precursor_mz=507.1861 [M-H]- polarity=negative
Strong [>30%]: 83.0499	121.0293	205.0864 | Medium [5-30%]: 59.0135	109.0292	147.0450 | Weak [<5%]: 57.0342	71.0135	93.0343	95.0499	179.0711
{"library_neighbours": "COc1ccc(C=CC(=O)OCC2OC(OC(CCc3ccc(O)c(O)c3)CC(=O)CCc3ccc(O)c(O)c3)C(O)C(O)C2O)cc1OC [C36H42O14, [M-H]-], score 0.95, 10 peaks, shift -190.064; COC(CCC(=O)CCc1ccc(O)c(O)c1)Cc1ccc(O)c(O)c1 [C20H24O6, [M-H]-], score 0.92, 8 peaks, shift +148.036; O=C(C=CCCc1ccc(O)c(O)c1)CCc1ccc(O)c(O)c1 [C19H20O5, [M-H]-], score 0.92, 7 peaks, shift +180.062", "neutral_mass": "508.1945", "formula": "C25H32O11", "diagnostic_ions": "59.0135 = acetate or sugar cross-ring ion", "class": "Phenylpropanoids and polyketides > Diarylheptanoids > Linear diarylheptanoids", "groups": "ketone; phenol; alcohol; glycoside; benzene ring", "smiles": "C1(CO)OC(OC(CCc2ccc(O)c(O)c2)CC(=O)CCc2ccc(O)c(O)c2)C(O)C(O)C1O", "name": "Hirsutanonol5-O-glucoside", "main_genus": "Alnus", "instrument": "Orbitrap ID-X", "collision_energy": "NCE 60"}
